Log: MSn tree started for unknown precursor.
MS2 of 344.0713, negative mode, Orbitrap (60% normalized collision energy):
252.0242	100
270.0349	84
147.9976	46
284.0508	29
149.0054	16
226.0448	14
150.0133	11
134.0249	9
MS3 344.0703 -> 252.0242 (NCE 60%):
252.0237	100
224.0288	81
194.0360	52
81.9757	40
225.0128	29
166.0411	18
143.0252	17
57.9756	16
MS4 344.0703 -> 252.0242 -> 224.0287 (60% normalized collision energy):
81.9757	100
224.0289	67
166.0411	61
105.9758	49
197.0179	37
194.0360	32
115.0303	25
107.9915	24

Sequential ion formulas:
C16H14N3O4S- -(C3H8O3)-> C13H6N3OS- -(CO)-> C12H6N3S-
1. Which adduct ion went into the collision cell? [M-H]-
2. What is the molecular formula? C16H15N3O4S
3. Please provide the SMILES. COc1ccc(CNc2ncnc3c(C(=O)O)csc23)c(OC)c1
